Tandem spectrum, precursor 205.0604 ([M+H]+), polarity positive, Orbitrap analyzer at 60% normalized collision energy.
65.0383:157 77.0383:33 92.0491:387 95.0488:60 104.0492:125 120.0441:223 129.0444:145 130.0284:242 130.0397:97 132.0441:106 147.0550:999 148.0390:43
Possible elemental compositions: C8H10F2N2S (-0.7 ppm), C10H8N2O3 (-1.8 ppm), C5H8F4N2O2 (+4.6 ppm); 6 CHNOPSFCl formulas within 5 ppm. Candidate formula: C10H8N2O3. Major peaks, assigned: 147.0550 C8H7N2O+; 130.0284 C8H4NO+; 129.0444 C8H5N2+. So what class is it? Organoheterocyclic compounds / Diazanaphthalenes. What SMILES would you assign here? O=C(O)Cn1cnc2ccccc2c1=O.
